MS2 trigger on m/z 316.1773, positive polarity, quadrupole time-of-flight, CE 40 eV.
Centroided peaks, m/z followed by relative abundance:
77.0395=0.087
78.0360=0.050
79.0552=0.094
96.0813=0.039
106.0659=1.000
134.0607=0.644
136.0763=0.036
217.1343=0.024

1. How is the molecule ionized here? [M+H]+
2. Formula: C16H21N5O2
3. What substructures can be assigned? amide; alcohol; pyridine; piperidine
4. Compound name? 1-(5-ethylpyridine-3-carbonyl)-3-[(1H-1,2,3-triazol-1-yl)methyl]piperidin-3-ol
5. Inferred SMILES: CCc1cncc(C(=O)N2CCCC(O)(Cn3ccnn3)C2)c1
